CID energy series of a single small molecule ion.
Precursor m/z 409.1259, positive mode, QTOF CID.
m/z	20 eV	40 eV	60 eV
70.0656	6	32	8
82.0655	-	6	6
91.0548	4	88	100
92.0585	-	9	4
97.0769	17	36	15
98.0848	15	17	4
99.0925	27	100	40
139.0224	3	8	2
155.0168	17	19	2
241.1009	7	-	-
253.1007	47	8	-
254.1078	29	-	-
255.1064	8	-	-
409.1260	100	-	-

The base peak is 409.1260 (C19H25N2O4S2+) when the collision energy is low and 91.0548 (C7H7+) when it is high.
Adduct: [M+H]+
Fragments: 254.1078 C12H18N2O2S+; 253.1007 C12H17N2O2S+; 155.0168 C7H7O2S+; 99.0925 C5H11N2+; 98.0848 C5H10N2+; 97.0769 C5H9N2+; 91.0548 C7H7+; 70.0656 C4H8N+
Formula: C19H24N2O4S2
Smiles: Cc1ccc(S(=O)(=O)N2CCN(S(=O)(=O)c3ccc(C)cc3)C(C)C2)cc1
